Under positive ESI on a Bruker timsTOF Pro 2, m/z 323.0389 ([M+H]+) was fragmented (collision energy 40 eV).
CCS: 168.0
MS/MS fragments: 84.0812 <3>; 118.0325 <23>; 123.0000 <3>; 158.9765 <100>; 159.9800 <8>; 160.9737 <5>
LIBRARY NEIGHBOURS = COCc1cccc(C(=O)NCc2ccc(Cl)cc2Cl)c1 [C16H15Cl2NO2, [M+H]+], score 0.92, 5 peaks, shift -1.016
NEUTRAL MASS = 322.0310
FORMULA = C12H16Cl2N2O2S
GROUPS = primary amine; sulfonamide; benzene ring; pyrrolidine; aryl chloride
SMILES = NCC1CCCN1S(=O)(=O)Cc1cc(Cl)cc(Cl)c1
